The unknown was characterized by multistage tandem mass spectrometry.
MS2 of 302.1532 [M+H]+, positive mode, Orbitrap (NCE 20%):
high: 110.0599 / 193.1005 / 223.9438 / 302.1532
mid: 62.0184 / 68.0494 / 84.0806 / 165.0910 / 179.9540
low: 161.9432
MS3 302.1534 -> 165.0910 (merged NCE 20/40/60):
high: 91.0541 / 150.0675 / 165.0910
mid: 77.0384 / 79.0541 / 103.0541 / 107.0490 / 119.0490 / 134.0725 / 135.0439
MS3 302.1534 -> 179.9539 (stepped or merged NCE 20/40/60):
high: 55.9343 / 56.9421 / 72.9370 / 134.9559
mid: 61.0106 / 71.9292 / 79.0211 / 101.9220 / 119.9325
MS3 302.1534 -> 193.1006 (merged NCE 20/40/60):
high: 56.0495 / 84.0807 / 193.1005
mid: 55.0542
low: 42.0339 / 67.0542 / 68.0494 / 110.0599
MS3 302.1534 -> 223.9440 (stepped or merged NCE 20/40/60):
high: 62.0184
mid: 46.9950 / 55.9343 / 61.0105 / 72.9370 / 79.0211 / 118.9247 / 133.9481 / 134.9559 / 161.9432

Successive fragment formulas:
C13H24N3O3S+ -(C6H7NO)-> C7H17N2O2S+
Q: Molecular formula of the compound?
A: C13H23N3O3S
Q: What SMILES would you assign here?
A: Cc1noc(C)c1CN1CCCC(N(C)S(C)(=O)=O)C1
